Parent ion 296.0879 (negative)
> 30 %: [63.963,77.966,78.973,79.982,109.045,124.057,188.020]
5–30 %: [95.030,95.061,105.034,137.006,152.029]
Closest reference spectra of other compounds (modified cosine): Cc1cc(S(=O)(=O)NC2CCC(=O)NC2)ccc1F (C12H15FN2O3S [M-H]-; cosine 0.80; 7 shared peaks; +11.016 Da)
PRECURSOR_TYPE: [M-H]-
Possible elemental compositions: C13H16FN3O2S (+1.5 ppm), C11H21FNO3PS (-4.0 ppm), C10H15ClF3N5 (-5.5 ppm), C10H18Cl2FN5 (+9.6 ppm); 35 CHNOPSFCl formulas within 10 ppm
Top-ranked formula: C13H16FN3O2S
Give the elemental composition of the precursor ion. C13H15FN3O2S-
Q: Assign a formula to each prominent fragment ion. 109.045 C7H6F-; 79.982 H2NO2S-; 78.973 HNO2S-; 77.966 NO2S-; 63.963 O2S-
Deduced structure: Cc1cc(F)ccc1S(=O)(=O)NCc1cn(C)nc1C
MS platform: Bruker timsTOF Pro 2
CE: 60 eV
Collision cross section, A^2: 166.2
